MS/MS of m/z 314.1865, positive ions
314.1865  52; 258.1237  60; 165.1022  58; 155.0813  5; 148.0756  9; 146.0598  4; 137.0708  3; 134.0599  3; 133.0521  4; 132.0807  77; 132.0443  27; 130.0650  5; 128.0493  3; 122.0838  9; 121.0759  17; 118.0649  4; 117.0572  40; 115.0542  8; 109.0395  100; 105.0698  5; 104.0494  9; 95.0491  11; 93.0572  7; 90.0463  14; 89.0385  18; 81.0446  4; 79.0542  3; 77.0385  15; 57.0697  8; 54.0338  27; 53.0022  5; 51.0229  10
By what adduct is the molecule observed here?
[M+H]+
MolecularFormula:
C18H23N3O2
What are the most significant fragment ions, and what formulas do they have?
258.1237 C14H16N3O2+, 132.0807 C9H10N+, 109.0395 C5H5N2O+
What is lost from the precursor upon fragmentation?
C4H8 (butene) to 258.1237
Proposed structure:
Cn1nc(C(C)(C)C)cc1C(=O)N1CC(CO)c2ccccc21
MS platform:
Orbitrap ID-X, MSn scans merged into one pseudo-MS2
Collision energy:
stepped or merged NCE 20/40/45/60
